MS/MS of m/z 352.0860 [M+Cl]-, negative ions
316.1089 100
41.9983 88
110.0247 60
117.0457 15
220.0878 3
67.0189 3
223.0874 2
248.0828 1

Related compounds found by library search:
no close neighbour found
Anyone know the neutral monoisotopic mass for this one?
317.1164
Molecular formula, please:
C19H15N3O2
Composition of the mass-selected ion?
C19H15ClN3O2-
What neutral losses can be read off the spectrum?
ClH (hydrogen chloride) to 316.1089
List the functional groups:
amide, benzene ring, furan, imidazole
Annotation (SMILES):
O=C(NC(c1ccccc1)c1nc2ccccc2[nH]1)c1ccco1
Which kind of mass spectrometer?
Orbitrap ID-X, MSn scans merged into one pseudo-MS2
Which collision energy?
merged NCE 15/20/40/60
